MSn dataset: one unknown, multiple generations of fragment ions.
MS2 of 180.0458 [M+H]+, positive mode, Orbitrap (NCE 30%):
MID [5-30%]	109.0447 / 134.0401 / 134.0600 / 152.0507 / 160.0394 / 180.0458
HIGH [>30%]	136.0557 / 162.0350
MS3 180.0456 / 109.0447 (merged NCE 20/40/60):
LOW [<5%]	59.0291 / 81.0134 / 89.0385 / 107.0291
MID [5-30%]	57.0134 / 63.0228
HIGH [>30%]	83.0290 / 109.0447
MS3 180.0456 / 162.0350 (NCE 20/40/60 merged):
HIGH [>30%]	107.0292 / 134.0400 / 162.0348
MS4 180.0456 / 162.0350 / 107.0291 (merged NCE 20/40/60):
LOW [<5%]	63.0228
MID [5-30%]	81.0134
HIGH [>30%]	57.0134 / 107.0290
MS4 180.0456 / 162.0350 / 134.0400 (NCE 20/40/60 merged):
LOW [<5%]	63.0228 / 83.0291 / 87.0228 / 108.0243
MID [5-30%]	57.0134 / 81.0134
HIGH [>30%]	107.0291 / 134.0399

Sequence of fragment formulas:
C9H7FNO2+, minus H2O gives C9H5FNO+, minus C2HNO gives C7H4F+
C9H7FNO2+, minus H2O gives C9H5FNO+, minus CO gives C8H5FN+
1. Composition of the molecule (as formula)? C9H6FNO2
2. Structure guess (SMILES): c1cc(F)c2c(C(=O)O)c[nH]c2c1
3. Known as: 4-FLUORO-1H-INDOLE-3-CARBOXYLIC ACID
